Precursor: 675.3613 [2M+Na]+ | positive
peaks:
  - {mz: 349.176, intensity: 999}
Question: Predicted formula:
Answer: C17H22N6O
Question: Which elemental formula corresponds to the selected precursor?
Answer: C34H44N12NaO2+
Question: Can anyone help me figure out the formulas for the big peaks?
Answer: 349.176 C17H22N6NaO+
Question: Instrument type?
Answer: Bruker timsTOF Pro 2
Question: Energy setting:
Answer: 20/40/60 eV combined
Question: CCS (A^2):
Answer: 273.1
